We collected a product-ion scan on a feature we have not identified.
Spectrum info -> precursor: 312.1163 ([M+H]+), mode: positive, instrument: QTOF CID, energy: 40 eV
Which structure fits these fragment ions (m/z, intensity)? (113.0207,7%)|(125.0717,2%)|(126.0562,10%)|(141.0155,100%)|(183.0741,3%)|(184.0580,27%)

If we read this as [M+H]+, the neutral should be 312.1163 - 1.0073 = 311.1090 Da.
Accurate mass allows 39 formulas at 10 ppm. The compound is C14H15F2N3O3 (+2.8 ppm, 8 rings plus double bonds).
Breaking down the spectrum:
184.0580 C9H8F2NO+, loss of C5H8N2O2
141.0155 C7H3F2O+, loss of C7H13N3O2
113.0207 C6H3F2+, loss of C8H13N3O3
The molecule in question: 2,4-difluoro-N-{2-[(5-oxopyrrolidin-3-yl)formamido]ethyl}benzamide (C14H15F2N3O3), SMILES O=C1CC(C(=O)NCCNC(=O)c2ccc(F)cc2F)CN1.
